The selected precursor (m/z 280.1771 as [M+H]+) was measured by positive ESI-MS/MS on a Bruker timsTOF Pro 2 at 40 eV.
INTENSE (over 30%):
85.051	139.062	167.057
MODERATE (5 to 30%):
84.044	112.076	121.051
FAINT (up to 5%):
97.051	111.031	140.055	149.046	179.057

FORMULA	C13H21N5O2
SMILES	CCN1CC(C(=O)Nc2ncnn2C(C)(C)C)CC1=O
